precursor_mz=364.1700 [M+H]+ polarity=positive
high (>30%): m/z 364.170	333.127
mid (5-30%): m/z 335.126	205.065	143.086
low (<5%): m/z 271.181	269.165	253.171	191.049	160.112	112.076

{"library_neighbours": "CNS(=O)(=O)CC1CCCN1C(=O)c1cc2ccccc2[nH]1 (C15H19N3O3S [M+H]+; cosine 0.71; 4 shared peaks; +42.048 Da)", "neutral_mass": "363.1617", "formula": "C18H25N3O3S", "rdbe": "8", "name": "4-[(1S,8S)-9-azatricyclo[6.2.2.0,2,7]dodeca-2,4,6-triene-9-carbonyl]-N-methylpiperidine-1-sulfonamide", "smiles": "CNS(=O)(=O)N1CCC(C(=O)N2CC3CCC2c2ccccc23)CC1", "instrument": "Bruker timsTOF Pro 2", "collision_energy": "20 eV", "ccs": "185.3"}
